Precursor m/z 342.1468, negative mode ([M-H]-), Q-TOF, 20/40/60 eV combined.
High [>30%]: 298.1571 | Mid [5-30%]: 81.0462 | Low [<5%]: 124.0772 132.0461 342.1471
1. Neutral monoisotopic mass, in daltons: 343.1532
2. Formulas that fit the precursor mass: C18H21N3O4 (+2.5 ppm), C9H26N7O3PS (-4.3 ppm), C16H18FN7O (-4.7 ppm), C12H26ClN3O6 (+8.9 ppm); 50 CHNOPSFCl formulas within 10 ppm
3. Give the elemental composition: C18H21N3O4
4. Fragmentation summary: 298.1571 C17H20N3O2-, 132.0461 C8H6NO-, 81.0462 C4H5N2-
5. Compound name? 2-{3-[3-methyl-1-(oxan-4-yl)-1H-pyrazole-5-amido]phenyl}acetic acid
6. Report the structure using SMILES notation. Cc1cc(C(=O)Nc2cccc(CC(=O)O)c2)n(C2CCOCC2)n1
